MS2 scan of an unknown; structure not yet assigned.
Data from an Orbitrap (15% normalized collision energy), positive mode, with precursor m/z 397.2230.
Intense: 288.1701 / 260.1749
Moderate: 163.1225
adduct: [M+H]+
precursor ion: C22H29N4O3+
fragments: 288.1701 C16H22N3O2+, 260.1749 C15H22N3O+, 163.1225 C10H15N2+
formula: C22H28N4O3
rdbe: 11
smiles: C1CN(C(=O)NC(C(=O)Nc2ccc(O)cc2)C(C)C)CCN1c1ccccc1
